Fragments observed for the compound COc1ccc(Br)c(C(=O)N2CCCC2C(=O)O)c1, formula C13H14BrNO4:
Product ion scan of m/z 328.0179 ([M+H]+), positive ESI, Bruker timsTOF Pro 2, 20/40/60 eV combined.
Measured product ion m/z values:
peak_mz <- c(212.956, 169.937, 184.961, 154.950, 78.048, 282.014, 328.019)
rel_int <- c(100, 22, 19, 11, 7, 7, 4)
